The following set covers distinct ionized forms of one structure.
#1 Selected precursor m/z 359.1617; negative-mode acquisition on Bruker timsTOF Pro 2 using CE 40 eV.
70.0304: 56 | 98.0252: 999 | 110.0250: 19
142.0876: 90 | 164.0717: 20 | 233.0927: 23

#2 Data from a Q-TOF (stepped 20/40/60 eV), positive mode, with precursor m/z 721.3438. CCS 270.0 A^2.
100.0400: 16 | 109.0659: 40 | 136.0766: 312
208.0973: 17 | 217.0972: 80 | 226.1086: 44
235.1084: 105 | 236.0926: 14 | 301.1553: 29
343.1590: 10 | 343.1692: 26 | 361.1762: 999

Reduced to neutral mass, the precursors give 360.1690 from 359.1617 as [M-H]-; 360.1683 from 721.3438 as [2M+H]+.
FORMULA: C19H24N2O5
FRAGMENTS: from the [2M+H]+ precursor, 361.1762 C19H25N2O5+, 235.1084 C12H15N2O3+, 226.1086 C11H16NO4+, 217.0972 C12H13N2O2+, 136.0766 C8H10NO+
SMILES: COc1ccc(N2CC(C(=O)NC3(CC(=O)O)CCCC3)CC2=O)cc1
